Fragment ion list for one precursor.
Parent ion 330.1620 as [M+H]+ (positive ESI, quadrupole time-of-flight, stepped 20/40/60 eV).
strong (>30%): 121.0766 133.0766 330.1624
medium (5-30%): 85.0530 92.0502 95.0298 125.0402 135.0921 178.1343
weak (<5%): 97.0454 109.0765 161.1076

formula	C18H20FN3O2
smiles	Cc1cccc(N2CCN(C(=O)COc3ccc(F)cc3)CC2)n1
